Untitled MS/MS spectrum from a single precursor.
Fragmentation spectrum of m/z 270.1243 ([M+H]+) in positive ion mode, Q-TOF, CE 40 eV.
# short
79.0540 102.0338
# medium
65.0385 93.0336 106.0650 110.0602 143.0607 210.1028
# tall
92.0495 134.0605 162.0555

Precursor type [M+H]+; M(neutral) = 270.1243 - 1.0073 = 269.1170 Da.
10 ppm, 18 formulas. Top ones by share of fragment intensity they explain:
C12H16FN3O3 -2.0 ppm, 95%
C15H15N3O2 +2.2 ppm, 100%
C13H20NO3P -3.9 ppm, 93%
C10H16ClN7 +5.4 ppm, 89%
Fragment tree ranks C15H15N3O2 first (+2.2 ppm, RDBE 10).
Product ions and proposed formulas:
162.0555 C9H8NO2+, loss of C6H8N2
143.0607 C9H7N2+, loss of C6H9NO2
134.0605 C8H8NO+, loss of C7H8N2O
106.0650 C7H8N+, loss of C8H8N2O2
92.0495 C6H6N+, loss of C9H10N2O2
Fragment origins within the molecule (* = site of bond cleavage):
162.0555 *C(=O)c1cccc(NC(C)=O)c1
134.0605 *c1cccc(NC(C)=O)c1
92.0495 *c1ccc(C)cn1
What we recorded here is 3-acetamido-N-(5-methylpyridin-2-yl)benzamide, with formula C15H15N3O2 and SMILES CC(=O)Nc1cccc(C(=O)Nc2ccc(C)cn2)c1.
